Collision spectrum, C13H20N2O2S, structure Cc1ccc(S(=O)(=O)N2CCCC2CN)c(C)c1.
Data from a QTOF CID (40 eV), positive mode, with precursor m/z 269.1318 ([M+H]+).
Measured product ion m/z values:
77.0386: 12 = C6H5+
79.0543: 15
82.0652: 3 = C5H8N+
84.0809: 7 = C5H10N+
103.0545: 14 = C8H7+
105.0700: 100 = C8H9+
169.0325: 4 = C8H9O2S+
